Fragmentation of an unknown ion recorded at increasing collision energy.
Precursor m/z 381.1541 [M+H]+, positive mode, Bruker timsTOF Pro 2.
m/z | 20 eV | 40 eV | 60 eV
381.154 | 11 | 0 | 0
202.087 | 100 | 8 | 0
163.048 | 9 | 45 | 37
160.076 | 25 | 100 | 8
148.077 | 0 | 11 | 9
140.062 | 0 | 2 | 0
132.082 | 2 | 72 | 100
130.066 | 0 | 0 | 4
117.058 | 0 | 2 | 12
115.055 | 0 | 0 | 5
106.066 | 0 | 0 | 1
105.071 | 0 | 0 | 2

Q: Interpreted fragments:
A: 202.087 C12H12NO2+, 163.048 C6H6F3N2+, 160.076 C10H10NO+
Q: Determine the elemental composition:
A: C18H19F3N4O2
Q: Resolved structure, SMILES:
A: Cn1cc(CNC(=O)CCN2C(=O)CCc3ccccc32)c(C(F)(F)F)n1
